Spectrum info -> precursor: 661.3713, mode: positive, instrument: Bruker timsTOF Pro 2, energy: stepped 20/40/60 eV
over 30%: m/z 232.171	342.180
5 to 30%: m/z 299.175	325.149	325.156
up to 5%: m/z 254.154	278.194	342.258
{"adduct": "[2M+Na]+", "neutral_mass": "319.1896", "formula": "C17H25N3O3", "fragments": "232.171 C15H22NO+", "groups": "amide; imide; methoxy; tertiary amine; urea; benzene ring; piperidine", "smiles": "COc1ccccc1CC1CCCN(C(C)C(=O)NC(N)=O)C1", "name": "(2-{3-[(2-methoxyphenyl)methyl]piperidin-1-yl}propanoyl)urea"}
